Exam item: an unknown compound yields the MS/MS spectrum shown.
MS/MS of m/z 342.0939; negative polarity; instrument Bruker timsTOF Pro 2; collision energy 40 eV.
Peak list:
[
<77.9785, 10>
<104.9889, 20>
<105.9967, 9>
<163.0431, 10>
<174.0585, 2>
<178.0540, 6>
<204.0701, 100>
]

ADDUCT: [M-H]-
FRAGMENTS: 204.0701 C8H14NO3S-, 104.9889 C2H3NO2S-, 77.9785 CH2O2S-
FORMULA: C16H22ClNO3S
GROUPS: sulfonamide, benzene ring, aryl chloride
SMILES: C1COCCC1CS(=O)(=O)NC1CC(c2ccc(Cl)cc2)C1
